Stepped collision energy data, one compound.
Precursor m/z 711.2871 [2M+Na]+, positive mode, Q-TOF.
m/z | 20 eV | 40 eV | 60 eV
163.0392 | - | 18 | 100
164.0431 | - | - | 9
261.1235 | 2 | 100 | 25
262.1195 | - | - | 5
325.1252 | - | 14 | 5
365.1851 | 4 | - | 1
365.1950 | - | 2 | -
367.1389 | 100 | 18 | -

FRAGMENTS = 261.1235 C14H17N2O3+, 163.0392 C9H7O3+
FORMULA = C17H20N4O4
SMILES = c1cc(C(=O)N2CCN(Cc3noc(C)n3)CC2)cc2c1OCCO2
